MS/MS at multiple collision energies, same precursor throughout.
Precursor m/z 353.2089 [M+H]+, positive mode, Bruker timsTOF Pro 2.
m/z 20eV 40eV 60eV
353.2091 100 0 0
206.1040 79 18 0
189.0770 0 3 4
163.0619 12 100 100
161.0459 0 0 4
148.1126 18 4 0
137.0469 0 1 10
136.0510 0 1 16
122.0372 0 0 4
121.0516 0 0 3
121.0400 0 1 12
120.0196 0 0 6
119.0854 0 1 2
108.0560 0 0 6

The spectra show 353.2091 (C19H25N6O+) as the strongest signal at low energy, with 163.0619 (C7H7N4O+) taking its place at high energy.
{"formula": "C19H24N6O", "smiles": "Cc1cccc2c1CN(C(=O)Nc1cnc(N3CCNCC3)nc1)CC2", "name": "8-methyl-N-[2-(piperazin-1-yl)pyrimidin-5-yl]-1,2,3,4-tetrahydroisoquinoline-2-carboxamide"}
